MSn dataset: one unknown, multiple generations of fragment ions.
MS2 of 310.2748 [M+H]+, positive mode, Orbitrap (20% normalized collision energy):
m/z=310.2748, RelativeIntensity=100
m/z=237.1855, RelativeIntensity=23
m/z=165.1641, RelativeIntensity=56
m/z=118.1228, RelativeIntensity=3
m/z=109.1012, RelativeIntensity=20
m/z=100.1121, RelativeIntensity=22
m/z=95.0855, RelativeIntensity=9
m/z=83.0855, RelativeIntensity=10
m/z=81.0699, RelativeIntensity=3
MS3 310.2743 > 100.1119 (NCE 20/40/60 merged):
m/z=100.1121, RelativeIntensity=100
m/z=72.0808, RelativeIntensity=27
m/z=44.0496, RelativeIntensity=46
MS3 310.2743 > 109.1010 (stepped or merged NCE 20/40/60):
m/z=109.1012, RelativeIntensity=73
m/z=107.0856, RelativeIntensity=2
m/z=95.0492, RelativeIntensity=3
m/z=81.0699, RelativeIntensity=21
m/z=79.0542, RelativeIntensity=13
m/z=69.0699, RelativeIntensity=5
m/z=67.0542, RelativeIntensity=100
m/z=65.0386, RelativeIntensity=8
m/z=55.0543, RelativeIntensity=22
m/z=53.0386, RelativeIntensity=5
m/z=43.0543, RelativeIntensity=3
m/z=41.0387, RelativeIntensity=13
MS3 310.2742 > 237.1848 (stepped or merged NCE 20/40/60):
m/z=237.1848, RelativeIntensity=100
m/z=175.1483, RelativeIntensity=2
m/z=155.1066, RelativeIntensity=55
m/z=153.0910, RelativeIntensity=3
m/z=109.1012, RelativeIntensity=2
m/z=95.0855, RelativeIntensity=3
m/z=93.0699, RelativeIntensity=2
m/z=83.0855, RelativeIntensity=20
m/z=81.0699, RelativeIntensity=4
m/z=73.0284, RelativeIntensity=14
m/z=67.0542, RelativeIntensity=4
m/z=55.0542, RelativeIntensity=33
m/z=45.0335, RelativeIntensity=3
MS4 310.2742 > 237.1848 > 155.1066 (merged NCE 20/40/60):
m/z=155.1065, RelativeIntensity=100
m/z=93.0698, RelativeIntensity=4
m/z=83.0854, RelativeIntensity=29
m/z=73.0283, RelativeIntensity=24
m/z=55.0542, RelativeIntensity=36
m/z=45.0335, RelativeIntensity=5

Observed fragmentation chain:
C19H36NO2+ -(C13H22O2)-> C6H14N+
C19H36NO2+ -(C11H23NO2)-> C8H13+
C19H36NO2+ -(C4H11N)-> C15H25O2+ -(C6H10)-> C9H15O2+
Formula	C19H35NO2
Name	dicyclomine
Smiles	C(COC(=O)C1(C2CCCCC2)CCCCC1)N(CC)CC
